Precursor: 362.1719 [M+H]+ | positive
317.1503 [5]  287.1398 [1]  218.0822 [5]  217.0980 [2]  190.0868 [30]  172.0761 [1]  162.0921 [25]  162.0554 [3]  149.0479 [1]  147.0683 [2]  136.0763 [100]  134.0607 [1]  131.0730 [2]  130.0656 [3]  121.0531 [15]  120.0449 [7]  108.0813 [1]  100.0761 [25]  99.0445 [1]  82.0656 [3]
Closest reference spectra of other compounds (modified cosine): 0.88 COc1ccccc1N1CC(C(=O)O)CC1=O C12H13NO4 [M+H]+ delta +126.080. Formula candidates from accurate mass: C14H30F2NO3PS (-1.6 ppm), C18H23N3O5 (+2.4 ppm), C22H23N3S (+9.3 ppm); 63 CHNOPSFCl formulas within 10 ppm. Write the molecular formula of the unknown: C18H23N3O5. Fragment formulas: 190.0868 C11H12NO2+; 162.0921 C10H12NO+; 136.0763 C8H10NO+; 121.0531 C7H7NO+; 100.0761 C5H10NO+. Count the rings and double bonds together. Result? 9. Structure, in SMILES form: COc1ccccc1N1CC(C(=O)NC2(C(N)=O)CCOCC2)CC1=O. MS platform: Bruker timsTOF Pro 2. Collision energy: 40 eV. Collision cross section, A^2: 184.9.
